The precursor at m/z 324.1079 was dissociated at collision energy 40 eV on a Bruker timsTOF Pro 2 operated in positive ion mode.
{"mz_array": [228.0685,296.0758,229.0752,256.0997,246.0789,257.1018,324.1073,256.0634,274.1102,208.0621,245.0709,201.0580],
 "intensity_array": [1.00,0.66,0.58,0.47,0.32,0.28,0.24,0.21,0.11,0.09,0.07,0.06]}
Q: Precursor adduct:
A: [M+H]+
Q: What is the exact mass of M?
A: 323.0994
Q: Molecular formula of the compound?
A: C14H12F3N5O
Q: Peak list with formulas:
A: 296.0758 C12H9F3N5O+, 256.0997 C13H11FN5+, 256.0634 C12H7FN5O+, 246.0789 C11H9FN5O+, 228.0685 C11H7FN5+
Q: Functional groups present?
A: aniline nitrogen; benzene ring; imidazole; pyrimidine; aryl fluoride
Q: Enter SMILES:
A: CCn1cnc2c(Nc3ccc(OC(F)F)c(F)c3)ncnc21
